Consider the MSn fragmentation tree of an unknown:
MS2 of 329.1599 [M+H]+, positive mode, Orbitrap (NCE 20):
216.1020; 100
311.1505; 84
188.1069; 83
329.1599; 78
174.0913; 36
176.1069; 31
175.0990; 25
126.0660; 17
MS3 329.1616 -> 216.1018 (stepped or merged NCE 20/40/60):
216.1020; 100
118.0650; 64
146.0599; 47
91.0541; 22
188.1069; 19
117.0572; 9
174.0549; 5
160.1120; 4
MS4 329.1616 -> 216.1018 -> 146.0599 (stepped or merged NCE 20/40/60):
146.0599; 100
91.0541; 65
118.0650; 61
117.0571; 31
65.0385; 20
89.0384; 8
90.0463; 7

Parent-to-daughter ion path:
C17H21N4O3+ -(C4H7N3O)-> C13H14NO2+ -(C4H6O)-> C9H8NO+
FORMULA: C17H20N4O3
SMILES: Cc1noc(CNC(=O)COc2cccc3c2ccn3C(C)C)n1
NAME: 2-[(1-isopropyl-1H-indol-4-yl)oxy]-N-[(3-methyl-1,2,4-oxadiazol-5-yl)methyl]acetamide
